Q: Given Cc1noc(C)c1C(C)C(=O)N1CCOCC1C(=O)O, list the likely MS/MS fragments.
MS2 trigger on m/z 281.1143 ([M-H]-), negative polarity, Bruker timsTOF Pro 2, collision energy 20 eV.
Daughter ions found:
strong (over 30%): [168.067 [C8H10NO3-]]
medium (5 to 30%): [83.051 [C5H7O-] 109.030 [C6H5O2-] 127.040 [C6H7O3-] 130.051 [C5H8NO3-] 281.114 [C13H17N2O5-]]
weak (up to 5%): [150.056 [C8H8NO2-]]
Collision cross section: 163.5
